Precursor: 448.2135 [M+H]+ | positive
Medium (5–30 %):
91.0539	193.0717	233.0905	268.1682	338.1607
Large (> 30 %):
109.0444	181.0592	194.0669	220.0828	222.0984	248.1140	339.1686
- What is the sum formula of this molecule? C25H26FN5O2
- Peaks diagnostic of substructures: 109.0444 = fluorobenzyl; 91.0539 = benzyl/tropylium
- Can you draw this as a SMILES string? Cn1c(=O)[nH]c(=O)c2c1nc(N1CCC(Cc3ccccc3)CC1)n2Cc1ccccc1F
- Instrument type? Orbitrap ID-X
- Energy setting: NCE 60%
